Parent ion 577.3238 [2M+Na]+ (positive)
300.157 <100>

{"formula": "C16H23NO3", "instrument": "Bruker timsTOF Pro 2", "collision_energy": "20 eV", "ccs": "234.9"}
